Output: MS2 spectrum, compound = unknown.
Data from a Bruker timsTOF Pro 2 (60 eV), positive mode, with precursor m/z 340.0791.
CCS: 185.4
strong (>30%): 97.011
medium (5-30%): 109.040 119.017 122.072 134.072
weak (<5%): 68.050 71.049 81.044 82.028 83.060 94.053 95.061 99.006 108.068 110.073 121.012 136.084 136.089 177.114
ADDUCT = [M+H]+
NEUTRAL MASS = 339.0711
PRECURSOR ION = C14H18N3O3S2+
FORMULA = C14H17N3O3S2
SMILES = Cc1c(C(=O)NCc2ccsc2)cnn1C1CCS(=O)(=O)C1
NAME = 1-(1,1-dioxo-1lambda6-thiolan-3-yl)-5-methyl-N-[(thiophen-3-yl)methyl]-1H-pyrazole-4-carboxamide
